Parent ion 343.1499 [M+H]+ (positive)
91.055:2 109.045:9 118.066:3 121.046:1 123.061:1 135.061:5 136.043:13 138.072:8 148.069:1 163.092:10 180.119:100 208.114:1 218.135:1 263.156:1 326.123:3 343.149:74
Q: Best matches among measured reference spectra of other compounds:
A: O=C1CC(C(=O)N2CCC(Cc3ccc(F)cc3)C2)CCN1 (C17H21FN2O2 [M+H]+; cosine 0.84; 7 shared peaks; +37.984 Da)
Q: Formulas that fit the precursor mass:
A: C24H19FO (+1.8 ppm), C16H23FN2O3S (+3.7 ppm), C12H22N8S2 (+5.1 ppm), C13H19FN6O4 (-7.5 ppm); 62 CHNOPSFCl formulas within 10 ppm
Q: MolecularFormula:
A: C16H23FN2O3S
Q: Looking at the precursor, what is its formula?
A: C16H24FN2O3S+
Q: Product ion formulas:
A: 180.119 C11H15FN+, 163.092 C11H12F+, 138.072 C8H9FN+, 136.043 C4H10NO2S+, 109.045 C7H6F+
Q: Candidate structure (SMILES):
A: CC1CC(c2ccc(F)cc2)CN1C(=O)C(N)CCS(C)(=O)=O
Q: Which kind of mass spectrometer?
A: Bruker timsTOF Pro 2
Q: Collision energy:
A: stepped 20/40/60 eV
Q: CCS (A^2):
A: 185.9
